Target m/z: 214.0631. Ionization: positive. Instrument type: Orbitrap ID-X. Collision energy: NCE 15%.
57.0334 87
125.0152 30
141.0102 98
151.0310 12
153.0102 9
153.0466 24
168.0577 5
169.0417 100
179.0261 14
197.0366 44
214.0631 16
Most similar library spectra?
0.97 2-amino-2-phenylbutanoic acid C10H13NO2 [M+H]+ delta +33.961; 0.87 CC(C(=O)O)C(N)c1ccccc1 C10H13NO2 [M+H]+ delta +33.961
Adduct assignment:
[M+H]+
Formula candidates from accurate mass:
C10H12ClNO2 (+0.8 ppm), C5H9F2N3O4 (-1.4 ppm), C6H13FNO4P (-3.8 ppm), C8H8FN3O3 (+4.0 ppm), C7H13ClFNO3 (-4.6 ppm); 7 CHNOPSFCl formulas within 5 ppm
From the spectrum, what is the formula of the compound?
C10H12ClNO2
Total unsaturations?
5
So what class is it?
Organic acids and derivatives / Carboxylic acids and derivatives
Deduced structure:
CCC(N)(C(=O)O)c1cccc(Cl)c1
